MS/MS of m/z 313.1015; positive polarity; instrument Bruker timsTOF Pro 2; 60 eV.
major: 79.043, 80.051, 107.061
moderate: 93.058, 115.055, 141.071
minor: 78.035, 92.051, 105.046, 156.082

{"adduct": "[M+H]+", "neutral_mass": "312.0932", "formula": "C17H16N2O2S", "fragments": "141.071 C11H9+; 107.061 C6H7N2+; 93.058 C6H7N+; 92.051 C6H6N+; 80.051 C5H6N+; 79.043 C5H5N+", "rdbe": "11", "name": "6-methyl-N-[(pyridin-3-yl)methyl]naphthalene-2-sulfonamide", "smiles": "Cc1ccc2cc(S(=O)(=O)NCc3cccnc3)ccc2c1"}
